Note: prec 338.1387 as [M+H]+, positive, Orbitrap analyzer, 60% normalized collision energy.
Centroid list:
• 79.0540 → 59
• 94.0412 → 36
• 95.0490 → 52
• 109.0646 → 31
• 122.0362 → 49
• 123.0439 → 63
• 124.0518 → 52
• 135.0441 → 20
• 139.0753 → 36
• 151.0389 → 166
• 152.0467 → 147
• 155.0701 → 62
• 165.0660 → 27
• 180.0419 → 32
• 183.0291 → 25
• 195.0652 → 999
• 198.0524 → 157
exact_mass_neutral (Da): 337.1314. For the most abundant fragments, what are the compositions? 195.0652 C10H11O4+, 152.0467 C8H8O3+, 151.0389 C8H7O3+. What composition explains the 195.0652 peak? C10H11O4+. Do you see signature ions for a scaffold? 135.0441 = methylenedioxybenzyl or methoxybenzoyl. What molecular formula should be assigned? C20H19NO4. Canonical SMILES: COc1cc(OC)c(C(=O)Nc2cccc3ccccc23)cc1OC. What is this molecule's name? 2,4,5-trimethoxy-N-(1-naphthyl)benzamide.
